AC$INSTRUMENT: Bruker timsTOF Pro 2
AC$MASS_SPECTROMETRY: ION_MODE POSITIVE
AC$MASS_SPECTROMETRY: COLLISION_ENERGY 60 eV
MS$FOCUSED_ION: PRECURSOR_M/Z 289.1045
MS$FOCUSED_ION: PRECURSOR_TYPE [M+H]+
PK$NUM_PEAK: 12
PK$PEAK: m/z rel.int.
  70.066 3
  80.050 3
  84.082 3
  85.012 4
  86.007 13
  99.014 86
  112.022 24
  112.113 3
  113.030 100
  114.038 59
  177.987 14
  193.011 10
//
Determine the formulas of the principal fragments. 114.038 C5H8NS+; 113.030 C5H7NS+; 99.014 C4H5NS+
Composition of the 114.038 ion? C5H8NS+
What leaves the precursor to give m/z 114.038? C7H13NO2S
Anyone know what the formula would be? C12H20N2O2S2
SMILES: CCc1ncc(S(=O)(=O)N2CCCCC(C)C2)s1
Compound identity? 1-[(2-ethyl-1,3-thiazol-5-yl)sulfonyl]-3-methylazepane
